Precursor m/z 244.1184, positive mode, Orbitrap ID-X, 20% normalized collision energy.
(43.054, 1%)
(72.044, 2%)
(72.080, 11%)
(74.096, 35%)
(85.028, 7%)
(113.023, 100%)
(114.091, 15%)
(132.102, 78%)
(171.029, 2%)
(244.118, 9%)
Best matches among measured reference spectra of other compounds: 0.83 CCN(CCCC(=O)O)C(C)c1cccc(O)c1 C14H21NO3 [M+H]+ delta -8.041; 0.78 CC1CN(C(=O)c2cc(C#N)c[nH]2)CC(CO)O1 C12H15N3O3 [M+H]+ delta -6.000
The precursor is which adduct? [M+H]+
Neutral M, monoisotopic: 243.1107
Which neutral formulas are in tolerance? C12H21NS2 (-1.7 ppm), C11H17NO5 (+1.9 ppm), C9H19F2NO2S (+2.7 ppm), C12H13N5O (-3.6 ppm); 6 CHNOPSFCl formulas within 5 ppm
What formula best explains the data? C11H17NO5
Precursor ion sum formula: C11H18NO5+
Fragmentation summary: 132.102 C6H14NO2+; 114.091 C6H12NO+; 113.023 C5H5O3+; 74.096 C4H12N+; 72.080 C4H10N+
Translate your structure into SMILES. CCN(CC)C(=O)COC(=O)C=CC(=O)OC
Known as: Tepilamide
